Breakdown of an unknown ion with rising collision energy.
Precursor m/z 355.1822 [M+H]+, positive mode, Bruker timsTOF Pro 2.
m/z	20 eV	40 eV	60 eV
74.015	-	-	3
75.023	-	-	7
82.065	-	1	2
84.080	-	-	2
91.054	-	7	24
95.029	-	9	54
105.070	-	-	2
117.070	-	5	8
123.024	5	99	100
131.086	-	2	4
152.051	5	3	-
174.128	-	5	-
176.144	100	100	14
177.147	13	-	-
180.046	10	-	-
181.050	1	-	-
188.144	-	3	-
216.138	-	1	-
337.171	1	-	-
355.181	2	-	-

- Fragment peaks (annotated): 123.024 C7H4FO+, 95.029 C6H4F+, 91.054 C7H7+
- What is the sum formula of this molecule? C21H23FN2O2
- Give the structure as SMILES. O=C(NCC(=O)N1CCC(Cc2ccccc2)CC1)c1ccc(F)cc1
